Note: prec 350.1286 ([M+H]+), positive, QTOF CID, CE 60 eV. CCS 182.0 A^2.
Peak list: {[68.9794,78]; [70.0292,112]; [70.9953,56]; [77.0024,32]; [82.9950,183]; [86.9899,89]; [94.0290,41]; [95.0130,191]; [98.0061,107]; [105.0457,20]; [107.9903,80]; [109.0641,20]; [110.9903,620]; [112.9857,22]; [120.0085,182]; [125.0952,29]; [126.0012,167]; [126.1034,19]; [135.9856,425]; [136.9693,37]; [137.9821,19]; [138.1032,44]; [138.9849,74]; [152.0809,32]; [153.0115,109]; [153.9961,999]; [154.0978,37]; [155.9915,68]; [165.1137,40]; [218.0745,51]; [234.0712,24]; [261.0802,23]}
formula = C15H19N5O3S
smiles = c1(C(=O)N2CCOC(c3nc(CCC)n[nH]3)C2)cc(C(N)=O)cs1
